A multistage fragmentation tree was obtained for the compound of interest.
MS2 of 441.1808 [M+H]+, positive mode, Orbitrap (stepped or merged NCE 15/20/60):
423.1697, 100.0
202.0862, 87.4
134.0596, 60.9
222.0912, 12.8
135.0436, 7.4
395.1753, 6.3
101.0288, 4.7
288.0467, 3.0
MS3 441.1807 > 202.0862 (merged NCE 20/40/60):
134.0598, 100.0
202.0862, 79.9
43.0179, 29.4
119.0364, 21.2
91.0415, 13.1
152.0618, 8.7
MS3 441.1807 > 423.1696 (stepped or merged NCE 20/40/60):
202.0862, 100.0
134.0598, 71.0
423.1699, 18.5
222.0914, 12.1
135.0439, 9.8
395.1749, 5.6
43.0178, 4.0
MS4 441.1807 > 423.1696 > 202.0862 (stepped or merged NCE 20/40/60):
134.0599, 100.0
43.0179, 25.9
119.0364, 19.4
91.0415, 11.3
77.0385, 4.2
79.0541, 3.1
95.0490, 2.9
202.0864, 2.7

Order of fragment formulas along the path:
C27H25N2O4+ -(C15H13NO2)-> C12H12NO2+
C27H25N2O4+ -(H2O)-> C27H23N2O3+ -(C15H11NO)-> C12H12NO2+
1. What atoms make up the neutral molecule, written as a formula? C27H24N2O4
2. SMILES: O(C)c1ccc(-c2nc(CN3C(=O)C(O)(c4ccc(C)cc4)c4ccccc43)c(C)o2)cc1
